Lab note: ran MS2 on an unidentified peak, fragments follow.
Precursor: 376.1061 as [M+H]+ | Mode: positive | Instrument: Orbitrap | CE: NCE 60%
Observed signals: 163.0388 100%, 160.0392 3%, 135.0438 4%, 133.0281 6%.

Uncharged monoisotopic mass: 375.0986
Looking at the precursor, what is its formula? C18H19ClN3O4+
Looking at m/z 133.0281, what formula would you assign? C8H5O2+
Neutral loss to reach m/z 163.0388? C9H12ClN3O
Formula: C18H18ClN3O4
What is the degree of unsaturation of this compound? 11
Propose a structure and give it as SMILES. COC(=O)c1ccccc1C(=O)N1CCCC(Oc2ncc(Cl)cn2)C1
